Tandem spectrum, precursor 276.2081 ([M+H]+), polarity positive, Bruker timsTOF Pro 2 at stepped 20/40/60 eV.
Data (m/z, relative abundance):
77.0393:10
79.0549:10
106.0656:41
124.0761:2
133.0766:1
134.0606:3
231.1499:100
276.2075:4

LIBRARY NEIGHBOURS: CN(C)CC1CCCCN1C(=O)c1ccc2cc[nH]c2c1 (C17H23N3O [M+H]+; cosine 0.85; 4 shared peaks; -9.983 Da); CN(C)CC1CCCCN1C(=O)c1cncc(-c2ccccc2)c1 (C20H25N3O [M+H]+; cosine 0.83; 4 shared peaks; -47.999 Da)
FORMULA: C16H25N3O
PRECURSOR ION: C16H26N3O+
FRAGMENTS: 231.1499 C14H19N2O+, 134.0606 C8H8NO+, 106.0656 C7H8N+, 79.0549 C6H7+, 77.0393 C6H5+
NAME: {[1-(5,6-dimethylpyridine-2-carbonyl)piperidin-2-yl]methyl}dimethylamine
SMILES: C1CCN(C(=O)c2ccc(C)c(C)n2)C(CN(C)C)C1
